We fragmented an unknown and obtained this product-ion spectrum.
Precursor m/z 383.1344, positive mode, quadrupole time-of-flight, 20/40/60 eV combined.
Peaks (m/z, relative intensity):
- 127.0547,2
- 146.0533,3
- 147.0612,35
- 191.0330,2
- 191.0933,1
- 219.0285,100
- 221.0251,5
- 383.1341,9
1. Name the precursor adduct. [M+H]+
2. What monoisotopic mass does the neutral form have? 382.1264
3. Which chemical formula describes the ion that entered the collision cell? C20H20FN4OS+
4. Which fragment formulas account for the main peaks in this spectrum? 219.0285 C12H8FOS+
5. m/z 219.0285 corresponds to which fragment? C12H8FOS+
6. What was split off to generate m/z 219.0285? C8H12N4
7. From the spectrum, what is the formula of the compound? C20H19FN4OS
8. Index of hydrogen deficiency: 13
9. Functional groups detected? amide, aniline nitrogen, benzene ring, piperazine, thiophene, pyrimidine, aryl fluoride
10. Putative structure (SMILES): Cc1cc(C(=O)N2CCN(c3ncccn3)CC2)sc1-c1ccc(F)cc1
